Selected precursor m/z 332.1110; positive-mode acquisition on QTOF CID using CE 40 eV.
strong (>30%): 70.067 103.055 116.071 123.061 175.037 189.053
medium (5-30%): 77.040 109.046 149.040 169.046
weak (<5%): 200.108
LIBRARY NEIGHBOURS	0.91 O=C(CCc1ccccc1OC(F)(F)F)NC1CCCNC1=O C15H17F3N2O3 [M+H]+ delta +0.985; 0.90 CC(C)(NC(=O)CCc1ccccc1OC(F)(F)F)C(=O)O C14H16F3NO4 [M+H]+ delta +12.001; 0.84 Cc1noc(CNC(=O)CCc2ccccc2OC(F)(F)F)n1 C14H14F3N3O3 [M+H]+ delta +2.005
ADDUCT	[M+H]+
FORMULA	C15H16F3NO4
FRAGMENTS	189.053 C9H8F3O+, 116.071 C5H10NO2+, 70.067 C4H8N+
SMILES	O=C(O)C1CCCN1C(=O)CCc1ccccc1OC(F)(F)F
